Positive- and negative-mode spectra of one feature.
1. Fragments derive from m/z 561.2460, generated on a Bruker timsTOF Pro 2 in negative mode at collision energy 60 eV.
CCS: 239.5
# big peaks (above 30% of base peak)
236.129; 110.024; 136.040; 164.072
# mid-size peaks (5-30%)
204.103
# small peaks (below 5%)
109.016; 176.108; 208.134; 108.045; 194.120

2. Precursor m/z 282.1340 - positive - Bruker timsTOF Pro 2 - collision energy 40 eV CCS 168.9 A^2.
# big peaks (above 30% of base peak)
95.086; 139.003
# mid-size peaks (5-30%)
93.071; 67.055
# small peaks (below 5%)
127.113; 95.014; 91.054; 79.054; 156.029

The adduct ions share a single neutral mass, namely 281.1266 from 561.2460 as [2M-H]-, 281.1267 from 282.1340 as [M+H]+.
Formula	C14H19NO5
Fragments	from the [M+H]+ precursor, 139.003 C6H3O4+, 127.113 C8H15O+, 95.086 C7H11+, 93.071 C7H9+, 67.055 C5H7+
Smiles	CC1(OC)CC(NC(=O)c2ccc(C(=O)O)o2)C1(C)C
